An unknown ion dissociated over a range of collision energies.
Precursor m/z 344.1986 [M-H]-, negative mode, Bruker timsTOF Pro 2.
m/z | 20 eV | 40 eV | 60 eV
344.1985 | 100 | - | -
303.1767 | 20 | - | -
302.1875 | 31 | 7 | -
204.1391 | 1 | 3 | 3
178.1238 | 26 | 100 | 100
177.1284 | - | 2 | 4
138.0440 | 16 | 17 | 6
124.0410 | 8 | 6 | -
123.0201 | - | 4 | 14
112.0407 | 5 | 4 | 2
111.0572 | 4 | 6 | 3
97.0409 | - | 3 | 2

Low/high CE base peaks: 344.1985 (C19H26N3O3-) / 178.1238 (C11H16NO-).
FRAGMENTS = 302.1875 C17H24N3O2-; 178.1238 C11H16NO-; 138.0440 C6H6N2O2-; 123.0201 C5H3N2O2-
FORMULA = C19H27N3O3
SMILES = Cc1noc(C)c1NC(=O)CCNC(=O)C12CC3CC(CC(C3)C1)C2
NAME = 3-[(adamantan-1-yl)formamido]-N-(3,5-dimethyl-1,2-oxazol-4-yl)propanamide
